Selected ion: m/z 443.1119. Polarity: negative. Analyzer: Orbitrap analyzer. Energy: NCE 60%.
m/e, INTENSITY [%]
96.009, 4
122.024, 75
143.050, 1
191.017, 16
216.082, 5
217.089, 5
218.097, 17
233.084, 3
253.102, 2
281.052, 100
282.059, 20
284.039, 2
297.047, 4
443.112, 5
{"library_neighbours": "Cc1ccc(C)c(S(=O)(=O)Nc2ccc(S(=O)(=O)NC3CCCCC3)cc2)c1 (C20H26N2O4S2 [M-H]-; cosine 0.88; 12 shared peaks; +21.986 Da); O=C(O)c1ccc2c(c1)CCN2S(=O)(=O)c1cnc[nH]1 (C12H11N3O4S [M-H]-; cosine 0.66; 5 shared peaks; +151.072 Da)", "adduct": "[M-H]-", "formula": "C22H24N2O4S2", "fragments": "282.059 C16H12NO2S-; 281.052 C16H11NO2S-", "rdbe": "12", "smiles": "O=S(=O)(Nc1ccc(S(=O)(=O)NC2CCCCC2)cc1)c1ccc2ccccc2c1"}
